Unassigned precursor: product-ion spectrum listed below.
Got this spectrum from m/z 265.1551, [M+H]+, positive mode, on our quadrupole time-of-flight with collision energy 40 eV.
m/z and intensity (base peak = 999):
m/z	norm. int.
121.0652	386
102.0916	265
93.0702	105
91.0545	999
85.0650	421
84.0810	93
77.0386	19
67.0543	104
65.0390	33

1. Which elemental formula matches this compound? C14H20N2O3
2. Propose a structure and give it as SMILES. COc1ccccc1CNC(=O)NCC1CCCO1
